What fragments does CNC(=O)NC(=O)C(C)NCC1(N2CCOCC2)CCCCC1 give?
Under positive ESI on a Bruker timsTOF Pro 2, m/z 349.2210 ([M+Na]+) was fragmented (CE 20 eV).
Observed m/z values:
BEGIN PEAKS
318.178,1.00 <C15H25N3NaO3+>
349.223,0.90 <C16H30N4NaO3+>
231.110,0.65 <C11H16N2NaO2+>
183.159,0.06
247.068,0.04
172.054,0.03
300.097,0.03
END PEAKS
Collision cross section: 187.3
